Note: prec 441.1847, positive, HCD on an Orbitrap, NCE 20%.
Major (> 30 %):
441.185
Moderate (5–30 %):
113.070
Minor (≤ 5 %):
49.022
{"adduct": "[M+H]+", "formula": "C24H26ClFN4O", "fragments": "113.070 C5H9N2O+", "rdbe": "13", "class": "Pyrroles / Substituted pyrroles", "smiles": "O=C1NCCN1CCN1CCC(c2cn(-c3ccc(F)cc3)c3ccc(Cl)cc23)CC1", "name": "Sertindole"}
